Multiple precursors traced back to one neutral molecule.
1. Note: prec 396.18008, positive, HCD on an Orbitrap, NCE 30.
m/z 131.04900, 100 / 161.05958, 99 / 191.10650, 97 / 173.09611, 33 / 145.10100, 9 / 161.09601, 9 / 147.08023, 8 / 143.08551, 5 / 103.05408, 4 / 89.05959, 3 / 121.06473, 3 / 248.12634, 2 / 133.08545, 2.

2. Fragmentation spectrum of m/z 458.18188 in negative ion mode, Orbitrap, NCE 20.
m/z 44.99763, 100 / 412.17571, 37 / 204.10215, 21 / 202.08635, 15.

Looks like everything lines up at 413.1834 from 396.18008 as [M+H-H2O]+, 413.1837 from 458.18188 as [M+HCOO]- neutral.
{"formula": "C23H27NO6", "fragments": "from the [M+H-H2O]+ precursor, 191.10650 C12H15O2+, 173.09611 C12H13O+, 161.05958 C10H9O2+, 145.10100 C11H13+, 131.04900 C9H7O+", "smiles": "COc1ccccc1C1(C(=O)NCCC(O)c2ccc3c(c2)OCO3)CCOCC1"}
